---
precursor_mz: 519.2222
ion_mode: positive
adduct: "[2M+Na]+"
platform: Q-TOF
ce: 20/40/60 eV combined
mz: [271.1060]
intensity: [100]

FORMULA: C13H16N2O3
FRAGMENTS: 271.1060 C13H16N2NaO3+
